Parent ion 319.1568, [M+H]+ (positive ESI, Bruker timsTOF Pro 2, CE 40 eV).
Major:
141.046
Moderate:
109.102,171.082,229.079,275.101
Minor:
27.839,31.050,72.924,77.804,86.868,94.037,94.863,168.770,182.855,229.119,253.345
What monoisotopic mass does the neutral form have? 318.1492
Determine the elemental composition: C16H19FN4O2
Translate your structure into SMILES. CCNC(=O)c1ccc(C)c(NC(=O)c2cnn(CCF)c2)c1
